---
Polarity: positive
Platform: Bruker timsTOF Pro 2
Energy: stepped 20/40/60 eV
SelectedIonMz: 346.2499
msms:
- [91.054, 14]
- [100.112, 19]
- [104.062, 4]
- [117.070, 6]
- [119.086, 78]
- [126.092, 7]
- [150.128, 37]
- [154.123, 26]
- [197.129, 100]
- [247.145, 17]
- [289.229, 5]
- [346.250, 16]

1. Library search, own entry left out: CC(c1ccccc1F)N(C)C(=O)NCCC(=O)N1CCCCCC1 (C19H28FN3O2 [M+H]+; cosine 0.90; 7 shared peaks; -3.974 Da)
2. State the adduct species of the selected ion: [M+H]+
3. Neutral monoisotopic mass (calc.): 345.2416
4. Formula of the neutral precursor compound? C20H31N3O2
5. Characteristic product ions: 91.054 = benzyl/tropylium
6. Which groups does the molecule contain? amide, urea, benzene ring
7. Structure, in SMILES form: CCc1ccc(CN(C)C(=O)NCCC(=O)N2CCCCCC2)cc1
